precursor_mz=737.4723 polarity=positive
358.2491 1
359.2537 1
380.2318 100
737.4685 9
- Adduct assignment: [2M+Na]+
- State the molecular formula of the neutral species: C21H31N3O2
- Which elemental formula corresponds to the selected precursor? C42H62N6NaO4+
- Instrument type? Bruker timsTOF Pro 2
- Which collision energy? 20 eV
- Collision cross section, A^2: 279.3
